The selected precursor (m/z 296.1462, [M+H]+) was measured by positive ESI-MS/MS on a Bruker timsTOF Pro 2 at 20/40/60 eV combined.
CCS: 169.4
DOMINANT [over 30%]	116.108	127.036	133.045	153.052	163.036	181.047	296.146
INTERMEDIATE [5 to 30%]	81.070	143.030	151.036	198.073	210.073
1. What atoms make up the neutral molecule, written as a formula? C16H19F2NO2
2. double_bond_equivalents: 7
3. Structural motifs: amide, benzene ring, aryl fluoride
4. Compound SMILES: O=C(NCCC1CCCO1)C1CC1c1ccc(F)cc1F
